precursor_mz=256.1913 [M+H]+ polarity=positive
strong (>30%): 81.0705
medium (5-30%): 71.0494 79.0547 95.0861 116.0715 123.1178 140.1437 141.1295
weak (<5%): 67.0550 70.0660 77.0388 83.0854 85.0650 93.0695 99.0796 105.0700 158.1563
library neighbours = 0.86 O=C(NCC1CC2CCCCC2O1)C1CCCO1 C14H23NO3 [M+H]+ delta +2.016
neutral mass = 255.1834
candidate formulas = C14H25NO3 (+2.3 ppm), C12H22FN5 (-7.4 ppm), C7H22FN7O2 (+8.3 ppm)
formula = C14H25NO3
fragments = 81.0705 C6H9+; 79.0547 C6H7+; 71.0494 C4H7O+
smiles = CC(C)CC1OCCCC1NC(=O)C1CCCO1
instrument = Bruker timsTOF Pro 2
collision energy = 40 eV
ccs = 160.8
